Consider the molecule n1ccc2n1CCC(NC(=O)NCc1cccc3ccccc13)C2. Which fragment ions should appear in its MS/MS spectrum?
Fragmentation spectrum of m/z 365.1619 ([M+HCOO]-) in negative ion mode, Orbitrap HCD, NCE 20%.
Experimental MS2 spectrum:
strong (>30%): 44.998
medium (5-30%): 199.087 319.156
